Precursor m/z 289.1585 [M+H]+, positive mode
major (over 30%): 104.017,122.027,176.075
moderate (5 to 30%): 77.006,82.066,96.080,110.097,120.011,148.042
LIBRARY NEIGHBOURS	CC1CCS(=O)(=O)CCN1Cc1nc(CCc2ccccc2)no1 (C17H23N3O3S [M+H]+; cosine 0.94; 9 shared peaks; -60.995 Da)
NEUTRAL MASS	288.1508
FORMULA	C13H24N2O3S
GROUPS	amide, sulfone, tertiary amine
SMILES	CC1CCS(=O)(=O)CCN1CC(=O)NCC1CCC1
INSTRUMENT	Bruker timsTOF Pro 2
COLLISION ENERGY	60 eV
CCS	170.8
